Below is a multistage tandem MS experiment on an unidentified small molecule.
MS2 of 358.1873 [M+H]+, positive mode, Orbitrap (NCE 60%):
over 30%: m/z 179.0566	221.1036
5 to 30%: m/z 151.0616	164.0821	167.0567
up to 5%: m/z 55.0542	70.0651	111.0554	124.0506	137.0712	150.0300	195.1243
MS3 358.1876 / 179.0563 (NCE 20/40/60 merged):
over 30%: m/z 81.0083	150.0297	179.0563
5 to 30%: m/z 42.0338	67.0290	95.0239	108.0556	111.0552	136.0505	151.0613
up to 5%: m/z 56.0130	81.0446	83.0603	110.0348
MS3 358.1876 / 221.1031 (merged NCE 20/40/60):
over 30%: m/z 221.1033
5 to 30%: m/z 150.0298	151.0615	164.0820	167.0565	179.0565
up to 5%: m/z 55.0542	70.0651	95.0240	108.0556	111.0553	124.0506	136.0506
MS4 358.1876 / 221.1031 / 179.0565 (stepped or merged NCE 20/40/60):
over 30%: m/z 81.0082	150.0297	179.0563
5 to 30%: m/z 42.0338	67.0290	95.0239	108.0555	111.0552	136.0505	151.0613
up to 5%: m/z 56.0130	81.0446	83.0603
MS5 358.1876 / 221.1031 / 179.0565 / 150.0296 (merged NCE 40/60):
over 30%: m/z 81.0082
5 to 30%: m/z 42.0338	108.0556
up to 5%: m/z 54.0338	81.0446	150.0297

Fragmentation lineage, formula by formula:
C18H24N5O3+, minus C11H17NO gives C7H7N4O2+
C18H24N5O3+, minus C8H11NO gives C10H13N4O2+, minus C3H6 gives C7H7N4O2+, minus CH3N gives C6H4N3O2+
1. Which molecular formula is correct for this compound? C18H23N5O3
2. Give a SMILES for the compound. COc1ccc(NC(=O)Nc2cnc(OC)nc2N2CCCC2)c(C)c1
